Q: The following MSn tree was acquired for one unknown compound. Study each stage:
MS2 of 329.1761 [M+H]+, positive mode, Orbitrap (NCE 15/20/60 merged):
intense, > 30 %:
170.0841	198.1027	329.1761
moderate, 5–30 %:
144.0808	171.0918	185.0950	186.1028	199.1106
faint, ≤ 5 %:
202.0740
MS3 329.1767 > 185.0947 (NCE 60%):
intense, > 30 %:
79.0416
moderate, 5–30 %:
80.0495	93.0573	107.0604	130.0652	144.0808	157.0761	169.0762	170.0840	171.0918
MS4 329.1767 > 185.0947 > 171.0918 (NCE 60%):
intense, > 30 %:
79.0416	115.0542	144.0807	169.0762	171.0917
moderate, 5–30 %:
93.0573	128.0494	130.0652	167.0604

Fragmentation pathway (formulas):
C21H21N4+ -(C10H10N)-> C11H11N3+ -(N)-> C11H11N2+
{"formula": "C21H20N4", "smiles": "c1(CCNc2ccc(Nc3ccncc3)cc2)c[nH]c2ccccc12", "name": "Serdemetan"}
